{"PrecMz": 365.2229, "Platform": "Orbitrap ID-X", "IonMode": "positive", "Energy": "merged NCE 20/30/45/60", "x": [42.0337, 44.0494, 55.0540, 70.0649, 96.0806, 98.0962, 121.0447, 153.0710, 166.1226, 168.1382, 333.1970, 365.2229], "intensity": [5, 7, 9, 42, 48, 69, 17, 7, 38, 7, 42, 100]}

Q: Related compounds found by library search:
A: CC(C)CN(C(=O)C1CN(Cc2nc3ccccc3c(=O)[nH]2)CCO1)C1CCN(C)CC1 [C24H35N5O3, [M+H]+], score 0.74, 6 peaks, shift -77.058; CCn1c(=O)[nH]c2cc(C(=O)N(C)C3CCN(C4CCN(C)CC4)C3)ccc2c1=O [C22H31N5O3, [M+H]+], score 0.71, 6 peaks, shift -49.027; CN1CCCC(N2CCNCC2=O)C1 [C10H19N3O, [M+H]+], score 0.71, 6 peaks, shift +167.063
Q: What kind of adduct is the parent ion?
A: [M+H]+
Q: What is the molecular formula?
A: C20H29FN2O3
Q: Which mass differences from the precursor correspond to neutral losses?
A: CH4O (methanol) to 333.1970
Q: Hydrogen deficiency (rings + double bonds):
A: 7
Q: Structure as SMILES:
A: c1cccc(C(C)(OC)C(=O)NC2CCN(CC3CCOC3)CC2)c1F
